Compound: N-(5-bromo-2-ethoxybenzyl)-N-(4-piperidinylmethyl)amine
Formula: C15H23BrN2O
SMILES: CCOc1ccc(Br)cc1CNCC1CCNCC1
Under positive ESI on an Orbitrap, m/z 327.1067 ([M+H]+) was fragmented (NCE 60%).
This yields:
98.096;100 <C6H12N+>|134.073;23 <C9H10O+>|168.965;16 <C7H6Br+>|184.960;8 <C7H6BrO+>|106.078;5 <C8H10+>|90.046;5 <C7H6+>|212.991;3 <C9H10BrO+>|91.054;3 <C7H7+>|133.065;2 <C9H9O+>
